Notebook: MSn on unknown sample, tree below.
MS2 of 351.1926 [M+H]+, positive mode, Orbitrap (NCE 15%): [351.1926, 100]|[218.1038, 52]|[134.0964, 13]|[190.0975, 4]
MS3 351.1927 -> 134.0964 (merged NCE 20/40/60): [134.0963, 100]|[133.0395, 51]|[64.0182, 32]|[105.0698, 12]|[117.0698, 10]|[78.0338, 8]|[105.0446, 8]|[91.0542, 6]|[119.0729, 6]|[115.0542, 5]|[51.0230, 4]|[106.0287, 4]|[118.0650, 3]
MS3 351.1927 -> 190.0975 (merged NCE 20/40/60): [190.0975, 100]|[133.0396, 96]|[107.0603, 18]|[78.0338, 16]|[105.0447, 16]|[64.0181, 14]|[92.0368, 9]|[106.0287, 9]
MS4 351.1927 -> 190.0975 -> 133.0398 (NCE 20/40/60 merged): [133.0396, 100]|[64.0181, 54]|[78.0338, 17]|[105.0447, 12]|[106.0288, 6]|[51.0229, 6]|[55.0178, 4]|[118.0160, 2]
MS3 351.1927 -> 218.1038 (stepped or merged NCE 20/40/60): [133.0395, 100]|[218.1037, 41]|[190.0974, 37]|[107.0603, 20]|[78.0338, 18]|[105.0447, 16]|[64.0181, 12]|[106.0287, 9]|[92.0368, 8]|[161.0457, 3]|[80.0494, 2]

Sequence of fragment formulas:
C19H23N6O+ -(C10H11N5O)-> C9H12N+
C19H23N6O+ -(C9H11N)-> C10H12N5O+
FORMULA: C19H22N6O
SMILES: C1Cc2ccccc2CN1C(C)CNC(=O)c1cnc2c(c1)nnn2C
NAME: 3-methyl-N-[2-(1,2,3,4-tetrahydroisoquinolin-2-yl)propyl]-3H-[1,2,3]triazolo[4,5-b]pyridine-6-carboxamide
